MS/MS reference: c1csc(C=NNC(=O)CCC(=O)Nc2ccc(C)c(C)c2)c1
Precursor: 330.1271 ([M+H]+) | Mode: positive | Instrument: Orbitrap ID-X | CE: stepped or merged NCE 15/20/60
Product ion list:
BIG PEAKS (over 30%): 209.0378 [C9H9N2O2S+] 110.0057 [C5H4NS+] 204.1018 [C12H14NO2+]
MID-SIZE PEAKS (5 to 30%): 55.0177 [C3H3O+] 100.0391 [C4H6NO2+] 120.0806 [C8H10N+] 122.0962 [C8H12N+] 105.0697 [C8H9+] 148.0755 [C9H10NO+] 176.1069 [C11H14NO+]
SMALL PEAKS (up to 5%): 125.0343 [C5H5N2O2+] 72.0442 [C3H6NO+] 144.0806 [C10H10N+] 330.1258 [C17H20N3O2S+] 97.0395 [C4H5N2O+]
